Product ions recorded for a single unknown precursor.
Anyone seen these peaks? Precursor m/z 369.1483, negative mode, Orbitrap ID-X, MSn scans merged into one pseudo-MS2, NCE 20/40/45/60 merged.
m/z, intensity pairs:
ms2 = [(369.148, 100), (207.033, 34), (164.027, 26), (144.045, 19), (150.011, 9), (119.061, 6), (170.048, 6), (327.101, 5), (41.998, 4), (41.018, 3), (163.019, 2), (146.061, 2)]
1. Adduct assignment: [M-H]-
2. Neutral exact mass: 370.1560
3. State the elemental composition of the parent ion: C20H22ClN4O-
4. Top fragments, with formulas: 327.101 C17H16ClN4O-; 207.033 C10H8ClN2O-; 164.027 C9H7ClN-; 150.011 C8H5ClN-; 119.061 C7H7N2-; 41.998 CNO-
5. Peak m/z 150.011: C8H5ClN-
6. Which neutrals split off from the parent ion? C3H6 (propene) to 327.101
7. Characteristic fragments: 41.998 = cyanate
8. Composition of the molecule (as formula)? C20H23ClN4O
9. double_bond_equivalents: 11
10. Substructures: amide, benzene ring, indole, pyrazole, aryl chloride
11. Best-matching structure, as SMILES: CC(C)n1cc2c(n1)C(NC(=O)Cc1c[nH]c3cccc(Cl)c13)CCC2
